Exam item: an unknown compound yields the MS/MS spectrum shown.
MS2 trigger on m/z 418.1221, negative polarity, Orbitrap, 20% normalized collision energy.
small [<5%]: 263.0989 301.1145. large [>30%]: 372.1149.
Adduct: [M+HCOO]-
Formula: C19H17F2N3O3
Smiles: C#CCNC(=O)C(=O)c1c(C)c(C(=O)Nc2ccc(F)c(F)c2)n(C)c1C
Name: GLP-26
